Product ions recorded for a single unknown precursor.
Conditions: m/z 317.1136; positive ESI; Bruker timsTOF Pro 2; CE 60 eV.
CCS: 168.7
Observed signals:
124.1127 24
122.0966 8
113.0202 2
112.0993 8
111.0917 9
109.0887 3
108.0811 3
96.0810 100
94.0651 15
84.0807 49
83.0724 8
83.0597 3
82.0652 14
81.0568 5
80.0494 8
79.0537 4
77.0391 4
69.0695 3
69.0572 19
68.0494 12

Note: [M+H]+ assumed; M = 317.1136 - 1.0073 = 316.1063 Da.
Against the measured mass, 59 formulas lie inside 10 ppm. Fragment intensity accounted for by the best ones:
C16H16N2O5 +1.3 ppm, 100%
C17H20N2S2 -1.5 ppm, 100%
C14H18F2N2O2S +2.0 ppm, 100%
Candidates C14H18F2N2O2S and C16H16N2O5 explain the spectrum equally; C14H18F2N2O2S is correct (+2.0 ppm, RDBE 6).
Interpretation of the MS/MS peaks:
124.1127 C8H14N+, loss of C6H5F2NO2S
111.0917 C6H11N2+, loss of C8H8F2O2S
96.0810 C6H10N+, loss of C8H9F2NO2S
94.0651 C6H8N+, loss of C8H11F2NO2S
84.0807 C5H10N+, loss of C9H9F2NO2S; tetrahydropyridinium (piperidine type)
83.0724 C5H9N+, loss of C9H10F2NO2S
82.0652 C5H8N+, loss of C9H11F2NO2S
69.0572 C4H7N+, loss of C10H12F2NO2S
68.0494 C4H6N+, loss of C10H13F2NO2S
Substructure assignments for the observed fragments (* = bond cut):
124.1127 *C1CCN2CCCCC12
96.0810 *CN1CCCCC1*
94.0651 *CN1CCCCC1*
84.0807 *C1CCCCN1*
Formula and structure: C14H18F2N2O2S; O=S(=O)(NC1CCN2CCCCC12)c1cc(F)cc(F)c1
Can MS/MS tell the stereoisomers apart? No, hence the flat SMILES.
